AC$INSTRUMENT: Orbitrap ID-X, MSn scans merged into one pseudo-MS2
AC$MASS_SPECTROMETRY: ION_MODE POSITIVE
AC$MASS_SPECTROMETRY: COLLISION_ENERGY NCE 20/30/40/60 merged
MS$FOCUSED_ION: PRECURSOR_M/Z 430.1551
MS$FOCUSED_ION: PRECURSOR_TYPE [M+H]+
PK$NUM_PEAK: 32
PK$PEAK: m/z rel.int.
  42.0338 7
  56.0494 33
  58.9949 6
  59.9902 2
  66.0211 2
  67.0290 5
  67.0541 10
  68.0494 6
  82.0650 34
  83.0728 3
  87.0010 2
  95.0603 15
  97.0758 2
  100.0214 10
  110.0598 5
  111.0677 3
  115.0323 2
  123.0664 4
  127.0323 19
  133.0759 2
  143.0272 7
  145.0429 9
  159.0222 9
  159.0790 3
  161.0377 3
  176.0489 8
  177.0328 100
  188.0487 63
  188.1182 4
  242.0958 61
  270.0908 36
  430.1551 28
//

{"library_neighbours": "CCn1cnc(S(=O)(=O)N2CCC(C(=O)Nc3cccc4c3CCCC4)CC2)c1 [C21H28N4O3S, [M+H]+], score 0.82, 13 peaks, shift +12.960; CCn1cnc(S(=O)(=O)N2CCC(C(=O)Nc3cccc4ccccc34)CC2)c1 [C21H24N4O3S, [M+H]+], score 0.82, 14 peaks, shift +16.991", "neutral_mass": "429.1471", "formula": "C20H23N5O4S", "smiles": "CCn1cnc(S(=O)(=O)N2CCC(C(=O)Nc3cccc(-c4ccno4)c3)CC2)c1", "name": "1-[(1-ETHYL-1H-IMIDAZOL-4-YL)SULFONYL]-N-[3-(1,2-OXAZOL-5-YL)PHENYL]PIPERIDINE-4-CARBOXAMIDE"}
